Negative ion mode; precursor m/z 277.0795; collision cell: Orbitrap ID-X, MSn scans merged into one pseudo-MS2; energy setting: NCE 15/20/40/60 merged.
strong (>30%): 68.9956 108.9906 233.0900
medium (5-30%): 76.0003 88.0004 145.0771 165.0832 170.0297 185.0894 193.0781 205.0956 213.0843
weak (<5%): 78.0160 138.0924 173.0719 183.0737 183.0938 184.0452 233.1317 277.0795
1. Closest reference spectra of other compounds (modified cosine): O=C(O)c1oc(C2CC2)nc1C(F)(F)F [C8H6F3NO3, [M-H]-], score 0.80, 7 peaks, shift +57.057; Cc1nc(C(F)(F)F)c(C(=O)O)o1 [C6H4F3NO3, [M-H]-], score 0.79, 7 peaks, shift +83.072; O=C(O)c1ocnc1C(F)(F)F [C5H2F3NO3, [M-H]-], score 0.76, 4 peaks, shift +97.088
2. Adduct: [M-H]-
3. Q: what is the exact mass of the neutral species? 278.0878
4. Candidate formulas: C19H15Cl (+2.0 ppm), C6H16F2N4O4S (+2.7 ppm), C11H13F3N2O3 (-3.8 ppm), C17H11FN2O (+4.4 ppm); 19 CHNOPSFCl formulas within 5 ppm
5. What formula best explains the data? C11H13F3N2O3
6. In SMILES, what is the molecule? C1(C)CCCN(c2nc(C(F)(F)F)c(C(=O)O)o2)C1
